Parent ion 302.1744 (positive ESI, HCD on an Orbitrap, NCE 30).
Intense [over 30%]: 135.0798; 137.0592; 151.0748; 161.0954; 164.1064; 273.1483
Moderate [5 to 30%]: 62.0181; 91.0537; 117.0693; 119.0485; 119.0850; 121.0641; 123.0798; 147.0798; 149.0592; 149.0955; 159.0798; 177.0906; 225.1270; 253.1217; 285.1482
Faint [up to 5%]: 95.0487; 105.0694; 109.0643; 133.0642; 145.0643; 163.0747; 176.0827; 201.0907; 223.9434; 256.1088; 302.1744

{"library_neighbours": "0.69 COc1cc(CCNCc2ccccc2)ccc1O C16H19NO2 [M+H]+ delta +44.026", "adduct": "[M+H]+", "candidate_formulas": "C8H21F2N7O3 (-0.9 ppm), C16H25F2NS (-1.5 ppm), C18H23NO3 (-2.2 ppm), C9H25FN5O3P (-2.6 ppm), C11H23N7OS (-4.5 ppm); 10 CHNOPSFCl formulas within 5 ppm", "formula": "C18H23NO3", "fragments": "273.1483 C17H21O3+, 164.1064 C10H14NO+, 161.0954 C11H13O+, 151.0748 C9H11O2+, 137.0592 C8H9O2+", "groups": "phenol; methoxy; secondary amine; benzene ring", "smiles": "COC1=CCC2=C(CCNC2Cc2ccc(O)c(OC)c2)C1"}
